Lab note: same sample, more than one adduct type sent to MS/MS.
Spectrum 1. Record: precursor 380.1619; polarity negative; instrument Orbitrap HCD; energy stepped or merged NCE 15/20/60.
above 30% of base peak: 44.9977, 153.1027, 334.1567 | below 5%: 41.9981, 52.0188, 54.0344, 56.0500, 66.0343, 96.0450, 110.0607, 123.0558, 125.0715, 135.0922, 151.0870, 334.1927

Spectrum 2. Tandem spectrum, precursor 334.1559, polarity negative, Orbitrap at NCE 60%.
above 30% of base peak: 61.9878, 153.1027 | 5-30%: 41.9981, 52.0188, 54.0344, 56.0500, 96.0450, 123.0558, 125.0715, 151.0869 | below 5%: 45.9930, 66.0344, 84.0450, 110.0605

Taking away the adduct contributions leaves 335.1637 from 380.1619 as [M+HCOO]-; 335.1632 from 334.1559 as [M-H]-.
FORMULA: C17H22FN3O3
FRAGMENTS: from the [M+HCOO]- precursor, 334.1567 C17H21FN3O3-, 153.1027 C8H13N2O-, 54.0344 C3H4N-
SMILES: COc1ccc(CNC(=O)N2CCCC2C(=O)NC2CC2)cc1F
